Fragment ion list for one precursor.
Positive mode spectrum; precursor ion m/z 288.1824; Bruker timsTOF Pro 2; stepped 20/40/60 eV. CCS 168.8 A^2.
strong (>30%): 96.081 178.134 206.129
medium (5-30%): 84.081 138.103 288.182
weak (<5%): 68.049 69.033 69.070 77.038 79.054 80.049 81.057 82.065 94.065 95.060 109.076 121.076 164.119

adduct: [M+H]+
formula: C15H21N5O
name: 5-cyclopropyl-3-({2-[(4-methyl-1H-pyrazol-1-yl)methyl]pyrrolidin-1-yl}methyl)-1,2,4-oxadiazole
smiles: Cc1cnn(CC2CCCN2Cc2noc(C3CC3)n2)c1
